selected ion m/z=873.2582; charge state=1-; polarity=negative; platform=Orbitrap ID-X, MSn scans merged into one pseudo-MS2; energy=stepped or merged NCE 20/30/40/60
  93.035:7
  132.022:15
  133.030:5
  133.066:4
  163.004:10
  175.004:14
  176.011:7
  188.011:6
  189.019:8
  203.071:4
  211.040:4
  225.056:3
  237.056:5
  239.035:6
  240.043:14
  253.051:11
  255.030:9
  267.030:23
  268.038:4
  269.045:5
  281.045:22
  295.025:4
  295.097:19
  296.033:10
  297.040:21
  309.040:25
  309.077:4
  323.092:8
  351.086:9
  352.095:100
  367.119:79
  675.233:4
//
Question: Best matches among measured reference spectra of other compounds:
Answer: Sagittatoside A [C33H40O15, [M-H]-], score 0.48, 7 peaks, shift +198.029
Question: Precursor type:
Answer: [M+Cl]-
Question: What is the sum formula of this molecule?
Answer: C39H50O20
Question: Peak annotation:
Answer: 367.119 C21H19O6-, 93.035 C6H5O-
Question: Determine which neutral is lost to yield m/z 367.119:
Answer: C18H31ClO14
Question: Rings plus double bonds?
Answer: 15
Question: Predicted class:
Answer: Phenylpropanoids and polyketides / Flavonoids
Question: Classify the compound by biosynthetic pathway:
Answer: Shikimates and Phenylpropanoids / Flavonoids
Question: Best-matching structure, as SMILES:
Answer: OC1C(CO)OC(Oc2cc(O)c3c(=O)c(OC4OC(C)C(O)C(OC5OC(CO)C(O)C(O)C5O)C4O)c(-c4ccc(OC)cc4)oc3c2CC=C(C)C)C(O)C1O
Question: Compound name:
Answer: Epimedin A1
Question: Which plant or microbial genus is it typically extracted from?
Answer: Vancouveria
